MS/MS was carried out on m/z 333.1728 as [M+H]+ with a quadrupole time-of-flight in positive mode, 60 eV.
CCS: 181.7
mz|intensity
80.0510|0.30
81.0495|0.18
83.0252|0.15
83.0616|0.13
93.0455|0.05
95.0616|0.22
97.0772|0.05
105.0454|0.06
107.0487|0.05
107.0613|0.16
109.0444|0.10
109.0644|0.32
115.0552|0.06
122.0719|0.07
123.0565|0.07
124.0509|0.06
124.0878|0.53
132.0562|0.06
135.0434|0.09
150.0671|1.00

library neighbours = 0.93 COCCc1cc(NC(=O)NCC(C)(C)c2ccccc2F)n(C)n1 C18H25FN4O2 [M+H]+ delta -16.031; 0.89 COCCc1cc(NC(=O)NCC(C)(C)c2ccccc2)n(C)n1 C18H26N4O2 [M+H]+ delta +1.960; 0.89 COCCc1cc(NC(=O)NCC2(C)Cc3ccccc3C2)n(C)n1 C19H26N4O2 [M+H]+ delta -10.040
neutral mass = 332.1649
candidate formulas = C17H21FN4O2 (+2.0 ppm), C17H24N4OS (-4.7 ppm), C20H20N4O (+5.5 ppm); 40 CHNOPSFCl formulas within 10 ppm
formula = C17H21FN4O2
groups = methoxy; urea; benzene ring; pyrazole; aryl fluoride
smiles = COCCc1cc(NC(=O)NC2CC2c2ccc(F)cc2)n(C)n1
name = 3-[(1R,2S)-2-(4-fluorophenyl)cyclopropyl]-1-[3-(2-methoxyethyl)-1-methyl-1H-pyrazol-5-yl]urea
